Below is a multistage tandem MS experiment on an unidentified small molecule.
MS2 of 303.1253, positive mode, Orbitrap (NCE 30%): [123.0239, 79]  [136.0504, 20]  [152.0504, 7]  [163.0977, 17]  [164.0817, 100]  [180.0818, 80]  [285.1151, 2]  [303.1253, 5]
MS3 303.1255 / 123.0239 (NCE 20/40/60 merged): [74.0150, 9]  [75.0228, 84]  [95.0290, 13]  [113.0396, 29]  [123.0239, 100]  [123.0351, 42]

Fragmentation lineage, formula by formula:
C15H16FN4O2+, minus C8H12N4O gives C7H4FO+
Which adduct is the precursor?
[M+H]+
Molecular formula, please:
C15H15FN4O2
Which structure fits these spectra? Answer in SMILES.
O=C(NCCCNC(=O)c1ccccc1F)c1cnccn1
